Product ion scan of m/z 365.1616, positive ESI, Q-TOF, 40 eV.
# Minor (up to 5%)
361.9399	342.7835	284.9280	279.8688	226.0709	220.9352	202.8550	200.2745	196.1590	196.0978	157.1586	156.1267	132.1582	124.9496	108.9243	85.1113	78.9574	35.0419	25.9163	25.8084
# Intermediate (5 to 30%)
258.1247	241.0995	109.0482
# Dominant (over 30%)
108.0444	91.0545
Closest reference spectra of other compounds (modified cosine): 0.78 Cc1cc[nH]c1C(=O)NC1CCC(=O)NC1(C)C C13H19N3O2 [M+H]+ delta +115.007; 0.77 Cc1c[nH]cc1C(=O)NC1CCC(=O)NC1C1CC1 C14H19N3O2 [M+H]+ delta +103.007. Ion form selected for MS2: [M+H]+. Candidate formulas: C17H29FO3S2 (+0.3 ppm), C20H20N4O3 (+2.2 ppm), C12H24F4N4O2S (-3.5 ppm), C20H20F4N2 (-5.3 ppm), C25H20N2O (-8.9 ppm); 81 CHNOPSFCl formulas within 10 ppm. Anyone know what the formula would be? C20H20N4O3. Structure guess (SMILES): COc1ccc(NC(=O)NCc2cccnc2OCc2ccccc2)cn1.
